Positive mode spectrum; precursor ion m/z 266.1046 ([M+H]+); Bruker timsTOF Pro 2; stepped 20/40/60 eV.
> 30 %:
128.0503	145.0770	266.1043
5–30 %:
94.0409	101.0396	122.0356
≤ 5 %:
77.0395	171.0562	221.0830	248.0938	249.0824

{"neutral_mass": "265.0964", "fragments": "145.0770 C9H9N2+; 128.0503 C9H6N+; 94.0409 C4H4N3+", "formula": "C14H11N5O", "rdbe": "12", "groups": "amide, aniline nitrogen, benzene ring, pyridine", "smiles": "Nc1nccnc1C(=O)Nc1ccc2ccccc2n1"}
